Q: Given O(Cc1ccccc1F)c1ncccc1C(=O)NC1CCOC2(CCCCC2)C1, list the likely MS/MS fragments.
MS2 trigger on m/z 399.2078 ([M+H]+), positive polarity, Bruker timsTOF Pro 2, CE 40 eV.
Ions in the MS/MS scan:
- Abundant: 109.0453 [C7H6F+] 230.0617 [C13H9FNO2+]
- Less abundant: 93.0704 [C7H9+] 135.1173 [C10H15+]
- Low abundance: 79.0556 107.0861 [C8H11+] 109.1019 [C8H13+]
